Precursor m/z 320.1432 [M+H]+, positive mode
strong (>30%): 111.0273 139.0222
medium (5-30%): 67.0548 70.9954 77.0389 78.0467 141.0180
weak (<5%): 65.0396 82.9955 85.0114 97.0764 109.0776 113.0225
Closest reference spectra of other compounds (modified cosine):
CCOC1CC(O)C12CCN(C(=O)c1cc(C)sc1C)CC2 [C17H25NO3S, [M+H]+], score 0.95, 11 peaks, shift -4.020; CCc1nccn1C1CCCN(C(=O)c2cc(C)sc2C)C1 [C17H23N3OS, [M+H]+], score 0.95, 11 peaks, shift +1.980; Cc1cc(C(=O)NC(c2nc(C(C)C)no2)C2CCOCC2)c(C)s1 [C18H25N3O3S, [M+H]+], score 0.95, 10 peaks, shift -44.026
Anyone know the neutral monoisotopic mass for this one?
319.1354
Which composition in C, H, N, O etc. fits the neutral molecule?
C16H21N3O2S
Predicted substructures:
amide; thiophene; pyrazole
Which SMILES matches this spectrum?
Cc1cc(C(=O)NC2CCOC2c2cnn(C)c2C)c(C)s1
Compound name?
N-[(2R,3S)-2-(1,5-dimethyl-1H-pyrazol-4-yl)oxolan-3-yl]-2,5-dimethylthiophene-3-carboxamide
Instrument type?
Bruker timsTOF Pro 2
Collision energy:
60 eV
Collision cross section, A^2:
181.4
